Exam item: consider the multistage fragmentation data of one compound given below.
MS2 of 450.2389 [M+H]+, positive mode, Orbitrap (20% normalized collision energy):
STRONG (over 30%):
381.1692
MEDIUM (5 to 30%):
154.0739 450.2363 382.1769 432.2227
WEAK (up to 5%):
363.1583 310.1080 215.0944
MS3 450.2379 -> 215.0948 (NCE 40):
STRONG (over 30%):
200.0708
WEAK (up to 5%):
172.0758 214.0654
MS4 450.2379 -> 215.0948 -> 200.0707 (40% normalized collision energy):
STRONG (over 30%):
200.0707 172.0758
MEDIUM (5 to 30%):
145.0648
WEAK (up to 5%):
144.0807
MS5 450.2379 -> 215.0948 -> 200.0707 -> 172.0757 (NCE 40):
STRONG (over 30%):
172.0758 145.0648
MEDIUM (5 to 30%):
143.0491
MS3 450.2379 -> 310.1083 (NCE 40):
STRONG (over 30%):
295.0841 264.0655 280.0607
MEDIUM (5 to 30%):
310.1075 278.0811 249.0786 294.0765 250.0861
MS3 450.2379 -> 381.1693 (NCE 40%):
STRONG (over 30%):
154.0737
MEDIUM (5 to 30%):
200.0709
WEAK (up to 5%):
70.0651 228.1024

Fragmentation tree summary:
C26H32N3O4+ -(C13H19N2O2)-> C13H13NO2+ -(CH3)-> C12H10NO2+ -(CO)-> C11H10NO+
C26H32N3O4+ -(C5H9)-> C21H23N3O4+
What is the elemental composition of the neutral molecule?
C26H31N3O4
How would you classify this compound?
1-benzopyrans
Structure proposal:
C=CC(C)(C)C1(CC2NC(=O)C3CCCN3C2=O)C(=O)Nc2cc3c(cc21)C=CC(C)(C)O3
Name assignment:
Asperversiamide H
